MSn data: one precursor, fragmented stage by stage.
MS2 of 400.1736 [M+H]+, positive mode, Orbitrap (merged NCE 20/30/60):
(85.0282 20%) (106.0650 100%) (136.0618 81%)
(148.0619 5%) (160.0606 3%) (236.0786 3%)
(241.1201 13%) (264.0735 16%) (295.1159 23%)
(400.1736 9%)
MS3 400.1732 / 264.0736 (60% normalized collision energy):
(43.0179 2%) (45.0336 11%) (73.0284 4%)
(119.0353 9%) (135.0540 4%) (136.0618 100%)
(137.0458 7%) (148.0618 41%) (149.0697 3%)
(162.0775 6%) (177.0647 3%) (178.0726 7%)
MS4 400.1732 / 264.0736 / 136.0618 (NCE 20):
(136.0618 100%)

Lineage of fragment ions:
C18H22N7O4+, minus C8H12N2 gives C10H10N5O4+, minus C5H4O4 gives C5H6N5+
From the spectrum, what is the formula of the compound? C18H21N7O4. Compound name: Ab-meca. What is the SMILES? CNC(=O)C1OC(n2cnc3c(NCc4ccc(N)cc4)ncnc32)C(O)C1O.
